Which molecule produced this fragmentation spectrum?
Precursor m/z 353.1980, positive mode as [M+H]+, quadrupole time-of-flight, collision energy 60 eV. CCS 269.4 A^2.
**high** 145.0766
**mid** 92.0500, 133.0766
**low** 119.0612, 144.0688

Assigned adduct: [M+H]+. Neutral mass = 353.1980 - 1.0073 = 352.1907 Da.
Accurate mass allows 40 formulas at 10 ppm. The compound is C20H24N4O2 (+2.3 ppm, 11 rings plus double bonds).
Main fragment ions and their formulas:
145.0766 C9H9N2+, loss of C11H16N2O2
133.0766 C8H9N2+, loss of C12H16N2O2
92.0500 C6H6N+, loss of C14H19N3O2
Cleaved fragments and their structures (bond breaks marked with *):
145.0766 *Cc1cnc2ccc(C)cn12
133.0766 *c1cnc2ccc(C)cn12
Result: 3-{[(2S,4R)-4-methoxy-1-({6-methylimidazo[1,2-a]pyridin-3-yl}methyl)pyrrolidin-2-yl]methoxy}pyridine | C20H24N4O2 | COC1CC(COc2cccnc2)N(Cc2cnc3ccc(C)cn23)C1
